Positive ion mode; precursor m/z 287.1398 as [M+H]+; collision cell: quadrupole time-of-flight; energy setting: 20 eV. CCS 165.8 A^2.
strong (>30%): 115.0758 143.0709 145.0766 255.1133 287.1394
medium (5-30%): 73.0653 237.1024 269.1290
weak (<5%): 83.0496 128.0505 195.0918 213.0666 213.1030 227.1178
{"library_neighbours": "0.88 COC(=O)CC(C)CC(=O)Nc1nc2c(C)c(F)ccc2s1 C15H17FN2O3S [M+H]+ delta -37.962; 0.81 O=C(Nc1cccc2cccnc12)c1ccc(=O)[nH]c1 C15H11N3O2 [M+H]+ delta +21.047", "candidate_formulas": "C9H24ClN4O2P (-0.1 ppm), C16H18N2O3 (+2.7 ppm), C13H25ClF2S (-2.9 ppm); 31 CHNOPSFCl formulas within 10 ppm", "formula": "C16H18N2O3", "neutral_losses": "CH4O (methanol) to 255.1133", "groups": "ester; amide; methoxy; benzene ring; pyridine", "smiles": "COC(=O)CC(C)CC(=O)Nc1cc2ccccc2cn1"}
